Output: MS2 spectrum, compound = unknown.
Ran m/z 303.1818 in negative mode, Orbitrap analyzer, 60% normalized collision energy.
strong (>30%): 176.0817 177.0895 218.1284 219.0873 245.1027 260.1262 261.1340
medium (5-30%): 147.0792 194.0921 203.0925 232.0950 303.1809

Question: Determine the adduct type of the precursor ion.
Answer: [M-H]-
Question: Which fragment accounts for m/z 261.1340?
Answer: C13H17N4O2-
Question: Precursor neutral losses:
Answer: C3H6 (propene) to 261.1340
Question: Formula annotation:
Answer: C16H24N4O2
Question: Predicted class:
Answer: Organoheterocyclic compounds > Imidazopyrimidines > Purines and purine derivatives
Question: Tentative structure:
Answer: CCCn1c(=O)c2[nH]c(C3CCCC3)nc2n(CCC)c1=O
Question: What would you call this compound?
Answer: 1,3-dipropyl-8-cyclopentylxanthine [dpcpx]
